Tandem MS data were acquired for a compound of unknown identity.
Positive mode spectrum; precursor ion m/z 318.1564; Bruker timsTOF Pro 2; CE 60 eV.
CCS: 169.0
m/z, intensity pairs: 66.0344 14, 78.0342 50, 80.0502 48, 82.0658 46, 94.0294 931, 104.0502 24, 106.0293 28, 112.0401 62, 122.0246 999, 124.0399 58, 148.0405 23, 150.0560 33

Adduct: [M+H]+
Formula: C15H19N5O3
Smiles: CCOc1ncccc1C(=O)N1CCC(O)(Cn2ccnn2)C1
